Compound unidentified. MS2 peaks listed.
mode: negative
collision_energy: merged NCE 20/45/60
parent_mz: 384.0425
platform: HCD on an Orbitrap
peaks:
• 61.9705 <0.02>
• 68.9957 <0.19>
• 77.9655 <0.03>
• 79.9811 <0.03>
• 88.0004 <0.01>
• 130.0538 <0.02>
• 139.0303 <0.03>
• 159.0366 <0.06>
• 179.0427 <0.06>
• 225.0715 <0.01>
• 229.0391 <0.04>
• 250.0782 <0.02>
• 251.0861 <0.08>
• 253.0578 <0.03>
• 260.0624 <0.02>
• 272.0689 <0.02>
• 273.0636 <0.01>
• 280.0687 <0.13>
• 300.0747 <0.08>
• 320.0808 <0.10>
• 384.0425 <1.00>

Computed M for [M-H]-: 384.0425 + 1.0073 = 385.0498
formula_candidates=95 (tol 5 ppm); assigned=C16H11F4N3O2S; error=-2.7 ppm; rdbe=11
Fragment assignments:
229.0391 C10H5F4N2-, loss of C6H5NO2S
159.0366 C9H4FN2-, loss of C7H6F3NO2S
77.9655 NO2S-, loss of C16H10F4N2
68.9957 CF3-, loss of C15H10FN3O2S
These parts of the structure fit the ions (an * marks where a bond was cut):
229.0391 *n1nc(C(F)(F)F)cc1-c1ccc(F)cc1
159.0366 *c1cc(-c2ccc(F)cc2)n(*)n1
77.9655 *S(N)(=O)=O
68.9957 *C(F)(F)F
What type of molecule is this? Azoles / Pyrazoles
Spectrum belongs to Mavacoxib (C16H11F4N3O2S); structure given as NS(=O)(=O)c1ccc(-n2nc(C(F)(F)F)cc2-c2ccc(F)cc2)cc1.
